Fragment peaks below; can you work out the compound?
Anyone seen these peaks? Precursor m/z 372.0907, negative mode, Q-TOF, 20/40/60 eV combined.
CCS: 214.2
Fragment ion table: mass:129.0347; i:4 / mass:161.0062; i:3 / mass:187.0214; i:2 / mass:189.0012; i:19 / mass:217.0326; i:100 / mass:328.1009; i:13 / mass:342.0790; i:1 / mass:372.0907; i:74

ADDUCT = [M-H]-
PRECURSOR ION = C19H18NO5S-
FORMULA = C19H19NO5S
RDBE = 11
SMILES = C1N(C(=O)c2ccc(-c3ccc4c(c3)OCCO4)s2)CCC1(C)C(=O)O
